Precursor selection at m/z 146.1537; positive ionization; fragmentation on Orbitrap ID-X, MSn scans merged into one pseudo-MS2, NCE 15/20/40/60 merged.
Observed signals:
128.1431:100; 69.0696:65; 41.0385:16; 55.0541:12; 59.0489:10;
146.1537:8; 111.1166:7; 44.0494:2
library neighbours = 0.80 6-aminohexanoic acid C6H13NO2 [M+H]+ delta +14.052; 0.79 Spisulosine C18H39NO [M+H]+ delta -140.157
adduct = [M+H]+
neutral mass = 145.1467
candidate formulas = C8H19NO (-1.7 ppm)
formula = C8H19NO
smiles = CC(N)CCCC(C)(C)O
